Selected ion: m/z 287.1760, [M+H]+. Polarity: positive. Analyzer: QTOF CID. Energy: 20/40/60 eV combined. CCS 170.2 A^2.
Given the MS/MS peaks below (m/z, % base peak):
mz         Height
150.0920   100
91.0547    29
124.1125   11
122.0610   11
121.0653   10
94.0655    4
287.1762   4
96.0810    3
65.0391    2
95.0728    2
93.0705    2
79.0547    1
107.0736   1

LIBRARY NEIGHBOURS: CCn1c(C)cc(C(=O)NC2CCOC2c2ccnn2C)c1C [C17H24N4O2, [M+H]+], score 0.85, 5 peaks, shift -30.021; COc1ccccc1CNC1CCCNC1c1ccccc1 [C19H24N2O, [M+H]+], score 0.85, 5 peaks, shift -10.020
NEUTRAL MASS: 286.1681
FORMULA: C17H22N2O2
FRAGMENTS: 150.0920 C9H12NO+; 124.1125 C8H14N+; 122.0610 C7H8NO+; 121.0653 C8H9O+; 91.0547 C7H7+
GROUPS: amide, methoxy, benzene ring
SMILES: CCn1c(C)cc(C(=O)NCc2ccccc2OC)c1C
